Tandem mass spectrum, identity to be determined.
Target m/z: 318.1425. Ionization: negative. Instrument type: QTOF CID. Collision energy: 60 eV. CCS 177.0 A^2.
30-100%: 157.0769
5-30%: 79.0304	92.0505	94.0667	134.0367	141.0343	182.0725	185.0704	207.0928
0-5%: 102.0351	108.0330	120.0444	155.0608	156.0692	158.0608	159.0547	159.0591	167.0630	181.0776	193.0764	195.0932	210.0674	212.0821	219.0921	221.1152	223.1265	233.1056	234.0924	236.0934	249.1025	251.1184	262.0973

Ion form [M-H]-; neutral M computed as 318.1425 + 1.0073 = 319.1498.
Formula: C17H19F2N3O, +0.5 ppm, RDBE 9 (one of 32 candidates at 10 ppm).
Assigned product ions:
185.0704 C11H9N2O-, loss of C6H9F2N
182.0725 C11H8N3-, loss of C6H10F2O
157.0769 C10H9N2-, loss of C7H9F2NO
134.0367 C6H4N3O-, loss of C11H14F2
94.0667 C6H8N-, loss of C11H10F2N2O
92.0505 C6H6N-, loss of C11H12F2N2O
79.0304 C4H3N2-, loss of C13H15F2NO
Record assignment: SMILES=Cc1c(-c2ccccc2)n[nH]c1C(=O)N1CCC(F)(F)C(C)C1; formula=C17H19F2N3O
